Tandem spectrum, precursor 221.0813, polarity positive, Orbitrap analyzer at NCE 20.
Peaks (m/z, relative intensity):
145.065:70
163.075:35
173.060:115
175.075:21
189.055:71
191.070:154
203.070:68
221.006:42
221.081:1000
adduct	[M+H-H2O]+
formula	C12H14O5
smiles	COc1cc2c(c(O)c1CO)C(=O)CCC2O
